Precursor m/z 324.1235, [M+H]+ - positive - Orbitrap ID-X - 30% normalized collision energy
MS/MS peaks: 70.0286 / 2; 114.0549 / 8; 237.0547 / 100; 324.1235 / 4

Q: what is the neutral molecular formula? C19H17NO4
Determine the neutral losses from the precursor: C4H9NO (morpholine) to 237.0547
Class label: Phenylpropanoids and polyketides > 2-arylbenzofuran flavonoids
Molecular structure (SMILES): O=C(c1c(-c2ccccc2)oc2ccc(O)cc12)N1CCOCC1
